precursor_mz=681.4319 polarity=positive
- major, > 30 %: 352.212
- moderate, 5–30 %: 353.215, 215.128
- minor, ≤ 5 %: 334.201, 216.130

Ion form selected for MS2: [2M+Na]+
Determine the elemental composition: C18H27N5O
Give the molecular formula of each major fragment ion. 352.212 C18H27N5NaO+; 215.128 C12H15N4+
SMILES: n1cccnc1CN(C)C1CCN(C(=O)C2CCC(C3CC3)N2)C1
Identified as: 1-(5-cyclopropylpyrrolidine-2-carbonyl)-N-methyl-N-[(pyrimidin-2-yl)methyl]pyrrolidin-3-amine
MS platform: Bruker timsTOF Pro 2
CE: 60 eV
Collision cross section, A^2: 271.3
